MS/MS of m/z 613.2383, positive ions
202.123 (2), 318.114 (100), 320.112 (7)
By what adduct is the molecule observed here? [2M+Na]+. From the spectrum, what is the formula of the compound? C15H21NO3S. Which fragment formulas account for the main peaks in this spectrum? 318.114 C15H21NNaO3S+. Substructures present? amide, sulfone, benzene ring. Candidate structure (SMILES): CCS(=O)(=O)CCNC(=O)c1ccc(C)c2c1CCC2. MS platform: Bruker timsTOF Pro 2. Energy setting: stepped 20/40/60 eV. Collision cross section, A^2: 238.6.
